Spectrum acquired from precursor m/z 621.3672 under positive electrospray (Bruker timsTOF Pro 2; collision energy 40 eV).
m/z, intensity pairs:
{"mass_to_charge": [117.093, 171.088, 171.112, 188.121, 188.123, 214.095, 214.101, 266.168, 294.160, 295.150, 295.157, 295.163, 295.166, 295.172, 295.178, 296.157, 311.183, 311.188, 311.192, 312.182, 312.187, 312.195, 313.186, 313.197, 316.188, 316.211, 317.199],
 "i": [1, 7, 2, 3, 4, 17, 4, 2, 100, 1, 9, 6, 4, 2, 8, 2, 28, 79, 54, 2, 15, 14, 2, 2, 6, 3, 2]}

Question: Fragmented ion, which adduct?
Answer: [2M+H]+
Question: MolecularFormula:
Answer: C18H22N4O
Question: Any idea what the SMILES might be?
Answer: NC1CC(C(=O)NCCc2ccnn2-c2ccccc2)C2CC12
